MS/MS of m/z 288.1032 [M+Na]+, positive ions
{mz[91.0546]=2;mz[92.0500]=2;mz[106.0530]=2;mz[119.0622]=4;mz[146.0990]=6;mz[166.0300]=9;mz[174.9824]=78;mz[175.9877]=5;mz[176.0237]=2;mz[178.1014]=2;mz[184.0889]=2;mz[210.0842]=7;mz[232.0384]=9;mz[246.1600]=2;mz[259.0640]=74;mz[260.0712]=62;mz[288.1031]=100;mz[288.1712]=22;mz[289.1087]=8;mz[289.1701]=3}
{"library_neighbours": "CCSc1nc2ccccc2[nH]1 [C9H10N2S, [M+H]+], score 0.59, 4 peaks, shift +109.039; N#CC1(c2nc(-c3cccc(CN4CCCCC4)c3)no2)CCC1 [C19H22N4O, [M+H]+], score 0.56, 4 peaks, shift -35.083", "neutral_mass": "265.1136", "formula": "C14H19NO2S", "precursor_ion": "C14H19NNaO2S+", "smiles": "CCS(=O)c1ccccc1C(=O)N(C)C1CCC1", "instrument": "Bruker timsTOF Pro 2", "collision_energy": "stepped 20/40/60 eV", "ccs": "166.5"}
